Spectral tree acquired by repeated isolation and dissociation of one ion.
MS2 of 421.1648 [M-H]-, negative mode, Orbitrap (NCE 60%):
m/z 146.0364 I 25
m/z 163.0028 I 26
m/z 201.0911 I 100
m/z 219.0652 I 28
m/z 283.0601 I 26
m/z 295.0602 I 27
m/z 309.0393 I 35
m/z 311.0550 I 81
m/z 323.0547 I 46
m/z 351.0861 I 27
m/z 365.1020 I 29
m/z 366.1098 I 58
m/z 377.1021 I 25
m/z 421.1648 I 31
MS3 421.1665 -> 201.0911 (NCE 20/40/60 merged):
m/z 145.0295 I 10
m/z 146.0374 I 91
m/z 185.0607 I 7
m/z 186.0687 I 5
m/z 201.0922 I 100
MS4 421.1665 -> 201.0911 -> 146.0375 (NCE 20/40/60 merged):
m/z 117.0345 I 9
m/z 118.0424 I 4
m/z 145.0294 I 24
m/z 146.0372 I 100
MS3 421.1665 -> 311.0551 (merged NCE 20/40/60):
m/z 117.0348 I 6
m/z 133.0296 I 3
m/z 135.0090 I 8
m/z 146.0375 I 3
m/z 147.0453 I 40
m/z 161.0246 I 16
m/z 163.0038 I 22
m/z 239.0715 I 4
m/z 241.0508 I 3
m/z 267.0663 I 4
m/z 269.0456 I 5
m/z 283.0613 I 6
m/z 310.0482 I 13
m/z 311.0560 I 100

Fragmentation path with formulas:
C25H25O6- -(C12H12O4)-> C13H13O2- -(C4H7)-> C9H6O2-
C25H25O6- -(C8H14)-> C17H11O6-
{"formula": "C25H26O6", "class": "Phenylpropanoids and polyketides / Flavonoids", "name": "Epimedokoreanin B", "smiles": "CC(C)=CCc1cc(-c2cc(=O)c3c(O)cc(O)c(CC=C(C)C)c3o2)cc(O)c1O"}
